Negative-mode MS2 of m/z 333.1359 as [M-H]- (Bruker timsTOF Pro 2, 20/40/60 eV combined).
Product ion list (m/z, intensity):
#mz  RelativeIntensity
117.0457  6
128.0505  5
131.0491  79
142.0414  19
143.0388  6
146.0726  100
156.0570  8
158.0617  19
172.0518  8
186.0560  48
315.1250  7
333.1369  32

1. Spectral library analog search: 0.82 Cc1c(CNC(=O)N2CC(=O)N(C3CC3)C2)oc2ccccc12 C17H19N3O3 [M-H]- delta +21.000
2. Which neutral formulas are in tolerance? C19H18N4O2 (+0.6 ppm), C13H23ClF4N2O (-1.0 ppm), C16H22N4O2S (-9.5 ppm); 57 CHNOPSFCl formulas within 10 ppm
3. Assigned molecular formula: C19H18N4O2
4. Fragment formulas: 186.0560 C11H8NO2-, 146.0726 C8H8N3-, 131.0491 C9H7O-
5. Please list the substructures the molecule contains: amide, methoxy, aniline nitrogen, nitrile, benzene ring, indole
6. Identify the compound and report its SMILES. CNc1ccc(C#N)cc1NC(=O)Cc1c[nH]c2ccc(OC)cc12
7. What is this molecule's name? N-[5-cyano-2-(methylamino)phenyl]-2-(5-methoxy-1H-indol-3-yl)acetamide
